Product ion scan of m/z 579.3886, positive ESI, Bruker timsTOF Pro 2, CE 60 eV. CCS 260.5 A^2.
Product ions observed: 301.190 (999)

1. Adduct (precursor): [2M+Na]+
2. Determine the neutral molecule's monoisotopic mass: 278.1994
3. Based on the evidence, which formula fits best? C16H26N2O2
4. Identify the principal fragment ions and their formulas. 301.190 C16H26N2NaO2+
